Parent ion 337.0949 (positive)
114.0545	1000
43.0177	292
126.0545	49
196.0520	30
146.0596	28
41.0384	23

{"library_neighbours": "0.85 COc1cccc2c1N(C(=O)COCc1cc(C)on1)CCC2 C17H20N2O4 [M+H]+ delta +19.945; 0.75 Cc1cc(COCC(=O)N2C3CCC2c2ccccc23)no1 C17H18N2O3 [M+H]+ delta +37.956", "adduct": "[M+H]+", "candidate_formulas": "C16H17ClN2O4 (-0.2 ppm), C10H20F3N2O3PS (-2.4 ppm), C12H18F2N4OS2 (-4.1 ppm); 45 CHNOPSFCl formulas within 5 ppm", "formula": "C16H17ClN2O4", "rdbe": "9", "smiles": "Cc1cc(COCC(=O)N2CC(C)Oc3ccc(Cl)cc32)no1", "instrument": "Orbitrap ID-X", "collision_energy": "NCE 60%"}
